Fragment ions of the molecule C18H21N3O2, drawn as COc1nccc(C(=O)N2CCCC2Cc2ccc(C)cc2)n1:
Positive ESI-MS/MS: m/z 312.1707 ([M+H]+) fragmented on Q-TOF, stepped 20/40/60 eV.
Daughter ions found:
m/z (Th) | 77.039 | 79.055 | 91.055 | 103.055 | 105.071 | 109.041 | 111.056 | 115.055 | 116.063 | 119.087 | 129.071 | 131.087 | 137.036 | 144.094 | 154.062 | 159.118 | 166.062 | 174.129 | 294.161 | 312.172
Relative | 0.04 | 0.05 | 0.04 | 0.05 | 0.64 | 0.40 | 0.05 | 0.03 | 0.03 | 0.03 | 0.06 | 0.10 | 0.04 | 0.04 | 0.13 | 0.38 | 0.30 | 0.04 | 0.05 | 1.00
